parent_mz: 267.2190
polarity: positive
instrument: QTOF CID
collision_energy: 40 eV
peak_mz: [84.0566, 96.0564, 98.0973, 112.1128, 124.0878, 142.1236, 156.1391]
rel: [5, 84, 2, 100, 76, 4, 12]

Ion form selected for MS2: [M+H]+. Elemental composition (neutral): C14H26N4O. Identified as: rac-2-[(2R,6R)-1-[(1-ethyl-4-methyl-1H-1,2,3-triazol-5-yl)methyl]-6-methylpiperidin-2-yl]ethan-1-ol. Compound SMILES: n1(CC)nnc(C)c1CN1C(C)CCCC1CCO.
